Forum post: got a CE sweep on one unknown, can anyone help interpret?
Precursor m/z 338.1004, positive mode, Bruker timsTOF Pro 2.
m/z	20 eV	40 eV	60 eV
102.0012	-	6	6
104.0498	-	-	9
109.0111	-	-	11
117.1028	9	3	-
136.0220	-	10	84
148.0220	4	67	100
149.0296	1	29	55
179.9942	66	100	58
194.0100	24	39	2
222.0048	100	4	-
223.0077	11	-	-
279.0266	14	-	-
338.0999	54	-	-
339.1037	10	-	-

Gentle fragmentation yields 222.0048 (C10H8NOS2+) as the main ion, while stronger fragmentation makes 148.0220 (C8H6NS+) the main ion.
Question: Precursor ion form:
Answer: [M+H]+
Question: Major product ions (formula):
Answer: 279.0266 C12H11N2O2S2+; 222.0048 C10H8NOS2+; 194.0100 C9H8NS2+; 179.9942 C8H6NS2+; 149.0296 C8H7NS+; 148.0220 C8H6NS+; 136.0220 C7H6NS+
Question: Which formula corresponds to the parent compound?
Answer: C15H19N3O2S2
Question: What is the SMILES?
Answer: CC(C)NC(=O)CNC(=O)CSCc1nc2ccccc2s1
Question: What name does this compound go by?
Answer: 2-{[(1,3-benzothiazol-2-yl)methyl]sulfanyl}-N-{[(propan-2-yl)carbamoyl]methyl}acetamide
